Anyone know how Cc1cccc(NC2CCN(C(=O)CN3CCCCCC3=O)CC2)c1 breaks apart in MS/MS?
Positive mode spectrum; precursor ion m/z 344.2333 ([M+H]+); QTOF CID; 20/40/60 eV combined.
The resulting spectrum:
Product m/z	98.097	126.092	154.087	191.155	344.235
Abund	43	63	100	3	4
assignment	C6H12N+	C7H12NO+	C8H12NO2+	C12H19N2+	C20H30N3O2+
